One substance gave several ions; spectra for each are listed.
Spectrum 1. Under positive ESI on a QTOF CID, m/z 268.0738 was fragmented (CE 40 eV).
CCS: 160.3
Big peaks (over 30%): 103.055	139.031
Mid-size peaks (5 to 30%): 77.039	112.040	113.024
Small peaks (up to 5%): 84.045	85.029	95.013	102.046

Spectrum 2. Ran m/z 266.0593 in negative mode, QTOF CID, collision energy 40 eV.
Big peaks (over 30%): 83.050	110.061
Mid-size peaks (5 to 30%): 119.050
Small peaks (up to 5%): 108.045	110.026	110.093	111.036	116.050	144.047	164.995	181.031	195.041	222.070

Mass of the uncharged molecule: 267.0665 from 268.0738 as [M+H]+; 267.0666 from 266.0593 as [M-H]-.
What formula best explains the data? C13H14ClNO3
Annotate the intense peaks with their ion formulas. from the [M+H]+ precursor, 139.031 C8H8Cl+; 113.024 C5H5O3+; 112.040 C5H6NO2+; 103.055 C8H7+; 77.039 C6H5+
Inferred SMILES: CC(NC(=O)C1CC1C(=O)O)c1ccccc1Cl
Name: 2-{[1-(2-chlorophenyl)ethyl]carbamoyl}cyclopropane-1-carboxylic acid
